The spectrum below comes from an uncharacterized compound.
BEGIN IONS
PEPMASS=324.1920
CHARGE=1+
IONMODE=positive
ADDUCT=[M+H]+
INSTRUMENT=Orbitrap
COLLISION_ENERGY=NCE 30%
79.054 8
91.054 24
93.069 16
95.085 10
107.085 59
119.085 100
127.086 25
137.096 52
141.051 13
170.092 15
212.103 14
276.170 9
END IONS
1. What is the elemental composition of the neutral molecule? C16H25N3O4
2. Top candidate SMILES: CC(C)(C)c1nnc(C(=O)NCC2CCC3(CCOCC3)O2)o1
